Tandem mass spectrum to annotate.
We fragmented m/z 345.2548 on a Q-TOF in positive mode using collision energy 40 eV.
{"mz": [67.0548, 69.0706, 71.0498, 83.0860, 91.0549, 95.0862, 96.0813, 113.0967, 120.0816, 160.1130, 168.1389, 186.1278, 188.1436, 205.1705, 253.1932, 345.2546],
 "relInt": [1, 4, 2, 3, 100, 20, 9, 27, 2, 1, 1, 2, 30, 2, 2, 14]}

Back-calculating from [M+H]+, 345.2548 - 1.0073 yields a neutral mass of 344.2475 Da.
At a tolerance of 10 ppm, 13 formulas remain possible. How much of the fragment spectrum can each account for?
C14H32N8S +1.3 ppm, 69%
C21H32N2O2 +3.3 ppm, 100%
C16H30F2N6 -7.2 ppm, 68%
C14H29FN8O +7.8 ppm, 83%
C26H32 -8.4 ppm, 62%
Formula C21H32N2O2 matches the most product ion signal (+3.3 ppm, 7 rings plus double bonds).
Here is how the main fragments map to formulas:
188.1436 C13H18N+, loss of C8H15NO2
113.0967 C7H13O+, loss of C14H20N2O
96.0813 C6H10N+, loss of C15H23NO2
95.0862 C7H11+, loss of C14H22N2O2
91.0549 C7H7+, loss of C14H26N2O2; benzyl/tropylium
69.0706 C5H9+, loss of C16H24N2O2
Substructures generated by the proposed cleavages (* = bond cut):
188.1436 *C(C)C1CCN(Cc2ccccc2)C1
113.0967 *C1(CC)CCOCC1
96.0813 *C(C)C1CCN(*)C1
91.0549 *Cc1ccccc1
Taken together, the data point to CCC1(C(=O)NC(C)C2CCN(Cc3ccccc3)C2)CCOCC1 (C21H32N2O2).
